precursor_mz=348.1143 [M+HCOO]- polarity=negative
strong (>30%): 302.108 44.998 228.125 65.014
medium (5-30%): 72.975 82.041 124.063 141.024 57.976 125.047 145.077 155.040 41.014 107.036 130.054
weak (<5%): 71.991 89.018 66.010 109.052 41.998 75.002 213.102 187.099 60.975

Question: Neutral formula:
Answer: C14H17N5OS
Question: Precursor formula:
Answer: C15H18N5O3S-
Question: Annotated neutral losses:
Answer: CH2O2 (formic acid from the adduct) to 302.108
Question: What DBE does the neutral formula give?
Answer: 9
Question: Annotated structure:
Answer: c1ccc(C(C)NC(=O)CSc2nc(N)cc(N)n2)cc1
Question: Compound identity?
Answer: 2-[(4,6-diaminopyrimidin-2-yl)sulfanyl]-N-(1-phenylethyl)acetamide
Question: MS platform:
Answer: Orbitrap ID-X, MSn scans merged into one pseudo-MS2
Question: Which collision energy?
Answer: merged NCE 15/20/40/60
